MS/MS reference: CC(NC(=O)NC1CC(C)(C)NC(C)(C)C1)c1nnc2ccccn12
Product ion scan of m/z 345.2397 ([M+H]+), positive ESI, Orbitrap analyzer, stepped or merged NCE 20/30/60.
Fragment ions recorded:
58.0650 28 C3H8N+
120.0554 24 C6H6N3+
136.0757 25 C8H10NO+
146.0711 100 C8H8N3+
157.1698 14 C9H21N2+
163.0978 51 C8H11N4+
183.1492 29 C10H19N2O+
189.0771 39 C9H9N4O+
